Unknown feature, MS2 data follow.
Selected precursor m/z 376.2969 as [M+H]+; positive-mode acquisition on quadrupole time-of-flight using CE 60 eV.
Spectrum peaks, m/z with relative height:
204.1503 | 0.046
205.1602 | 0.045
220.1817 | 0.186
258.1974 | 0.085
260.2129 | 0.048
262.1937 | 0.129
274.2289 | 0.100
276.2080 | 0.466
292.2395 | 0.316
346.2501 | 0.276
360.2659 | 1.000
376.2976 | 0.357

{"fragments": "360.2659 C21H34N3O2+; 346.2501 C20H32N3O2+; 292.2395 C17H30N3O+; 276.2080 C16H26N3O+; 274.2289 C17H28N3+; 262.1937 C15H24N3O+; 258.1974 C16H24N3+; 220.1817 C13H22N3+", "formula": "C22H37N3O2", "rdbe": "6", "smiles": "CC(C)(C)c1cc(N2CCC(OC3CCOCC3)CC2)nc(C(C)(C)C)n1", "name": "2,4-di-tert-butyl-6-[4-(oxan-4-yloxy)piperidin-1-yl]pyrimidine"}
